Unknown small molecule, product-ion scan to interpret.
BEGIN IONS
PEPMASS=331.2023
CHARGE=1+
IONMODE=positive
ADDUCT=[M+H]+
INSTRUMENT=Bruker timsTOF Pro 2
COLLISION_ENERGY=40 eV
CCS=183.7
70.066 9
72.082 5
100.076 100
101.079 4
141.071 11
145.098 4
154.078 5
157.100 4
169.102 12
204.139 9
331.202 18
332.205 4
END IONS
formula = C19H26N2O3
groups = amide, tertiary amine, benzene ring, piperidine, morpholine
smiles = CN1CCOC(C(=O)N2CCC3(CC2)OCCc2ccccc23)C1
